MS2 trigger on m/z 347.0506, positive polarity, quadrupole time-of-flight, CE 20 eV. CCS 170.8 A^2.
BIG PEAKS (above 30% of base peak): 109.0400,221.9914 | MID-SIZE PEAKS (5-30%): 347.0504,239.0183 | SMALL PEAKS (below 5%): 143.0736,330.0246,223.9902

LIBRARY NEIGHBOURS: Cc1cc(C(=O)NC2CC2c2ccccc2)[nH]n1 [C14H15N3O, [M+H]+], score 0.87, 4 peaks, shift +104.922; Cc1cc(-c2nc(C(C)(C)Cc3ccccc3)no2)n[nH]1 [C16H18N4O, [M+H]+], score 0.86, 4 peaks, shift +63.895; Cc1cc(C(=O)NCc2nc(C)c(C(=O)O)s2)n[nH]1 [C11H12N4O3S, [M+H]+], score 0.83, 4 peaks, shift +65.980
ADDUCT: [M+H]+
FORMULA: C15H15BrN4O
FRAGMENTS: 239.0183 C10H12BrN2+; 221.9914 C10H9BrN+; 143.0736 C10H9N+; 109.0400 C5H5N2O+
SMILES: Cc1[nH]ncc1C(=O)NCCc1c[nH]c2ccc(Br)cc12
